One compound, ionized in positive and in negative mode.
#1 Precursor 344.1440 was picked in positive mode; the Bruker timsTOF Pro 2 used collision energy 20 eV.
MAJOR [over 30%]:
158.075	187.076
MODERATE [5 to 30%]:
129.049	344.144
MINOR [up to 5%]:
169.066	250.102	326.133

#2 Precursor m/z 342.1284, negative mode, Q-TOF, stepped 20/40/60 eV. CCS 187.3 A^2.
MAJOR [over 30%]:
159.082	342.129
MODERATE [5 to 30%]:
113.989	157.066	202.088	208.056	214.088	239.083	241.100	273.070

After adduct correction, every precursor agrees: 343.1367 from 344.1440 as [M+H]+, 343.1357 from 342.1284 as [M-H]-.
- What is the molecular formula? C18H21N3O2S
- Annotated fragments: from the [M-H]- precursor, 214.088 C13H12NO2-, 208.056 C9H10N3OS-, 202.088 C12H12NO2-, 159.082 C11H11O-, 157.066 C11H9O-
- What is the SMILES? CC(C)c1nnc(CNC(=O)C2CC23CCOc2ccccc23)s1
